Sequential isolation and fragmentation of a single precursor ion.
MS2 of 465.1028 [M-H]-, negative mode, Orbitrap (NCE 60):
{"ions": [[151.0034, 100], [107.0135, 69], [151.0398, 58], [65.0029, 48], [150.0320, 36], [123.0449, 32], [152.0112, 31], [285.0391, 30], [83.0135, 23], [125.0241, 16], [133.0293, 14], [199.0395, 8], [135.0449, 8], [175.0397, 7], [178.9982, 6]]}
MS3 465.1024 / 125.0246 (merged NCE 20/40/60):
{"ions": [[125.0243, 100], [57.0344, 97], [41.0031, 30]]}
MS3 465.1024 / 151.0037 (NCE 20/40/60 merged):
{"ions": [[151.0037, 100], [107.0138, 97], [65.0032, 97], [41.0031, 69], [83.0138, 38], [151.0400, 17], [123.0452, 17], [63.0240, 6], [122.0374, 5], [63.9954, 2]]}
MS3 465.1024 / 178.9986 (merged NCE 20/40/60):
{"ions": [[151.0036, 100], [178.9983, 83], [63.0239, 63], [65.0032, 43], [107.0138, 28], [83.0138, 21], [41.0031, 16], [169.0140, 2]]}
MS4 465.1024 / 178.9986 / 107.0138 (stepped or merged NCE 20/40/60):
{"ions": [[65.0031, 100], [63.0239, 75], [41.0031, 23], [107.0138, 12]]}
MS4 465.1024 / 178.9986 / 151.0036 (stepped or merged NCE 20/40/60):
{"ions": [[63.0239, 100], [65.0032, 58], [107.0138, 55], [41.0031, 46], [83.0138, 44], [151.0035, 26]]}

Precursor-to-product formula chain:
C21H21O12-, minus C15H16O9 gives C6H5O3-
C21H21O12-, minus C14H18O8 gives C7H3O4-
C21H21O12-, minus C13H18O7 gives C8H3O5-, minus C2O3 gives C6H3O2-
C21H21O12-, minus C13H18O7 gives C8H3O5-, minus CO gives C7H3O4-
Q: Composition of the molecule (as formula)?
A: C21H22O12
Q: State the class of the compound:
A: Flavonoids / Flavonoid glycosides
Q: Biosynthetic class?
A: Shikimates and Phenylpropanoids > Flavonoids > Dihydroflavonols
Q: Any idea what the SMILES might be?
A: C1(OC2OC(CO)C(O)C(O)C2O)C(=O)c2c(O)cc(O)cc2OC1c1ccc(O)c(O)c1
Q: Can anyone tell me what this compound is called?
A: Taxifolin-3-glucoside
Q: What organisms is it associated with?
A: Tamarix senegalensis, Tamarix nilotica, Hibiscus mutabilis and 4 more
